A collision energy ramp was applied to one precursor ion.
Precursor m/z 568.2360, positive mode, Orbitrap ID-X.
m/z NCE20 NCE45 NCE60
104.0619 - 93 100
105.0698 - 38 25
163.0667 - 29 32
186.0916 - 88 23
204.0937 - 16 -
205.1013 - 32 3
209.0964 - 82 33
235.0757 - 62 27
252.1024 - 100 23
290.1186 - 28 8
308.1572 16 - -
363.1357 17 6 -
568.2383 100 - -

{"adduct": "[M+H]+", "fragments": "363.1357 C21H19N2O4+, 308.1572 C19H19FN3+, 252.1024 C16H14NO2+, 235.0757 C16H11O2+, 209.0964 C15H13O+, 204.0937 C11H11FN3+, 186.0916 C12H12NO+, 163.0667 C9H8FN2+", "formula": "C32H30FN5O4", "smiles": "N#Cc1ccc(N2CCN(Cc3ccc(COc4cccc5c4CN(C4CCC(=O)NC4=O)C5=O)cc3)CC2)c(F)c1", "name": "Mezigdomide"}
